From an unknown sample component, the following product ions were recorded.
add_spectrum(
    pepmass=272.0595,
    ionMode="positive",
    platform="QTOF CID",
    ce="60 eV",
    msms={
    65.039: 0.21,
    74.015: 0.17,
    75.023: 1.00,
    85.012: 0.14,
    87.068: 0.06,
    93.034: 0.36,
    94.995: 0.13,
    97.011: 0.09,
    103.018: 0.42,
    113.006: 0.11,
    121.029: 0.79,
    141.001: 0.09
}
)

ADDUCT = [M+H]+
NEUTRAL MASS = 271.0514
PRECURSOR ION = C11H14NO5S+
FRAGMENTS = 121.029 C7H5O2+; 103.018 C7H3O+; 75.023 C6H3+
FORMULA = C11H13NO5S
RDBE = 6
GROUPS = carboxylic acid; amide; benzene ring
SMILES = CN(C)C(=O)CS(=O)(=O)c1ccc(C(=O)O)cc1
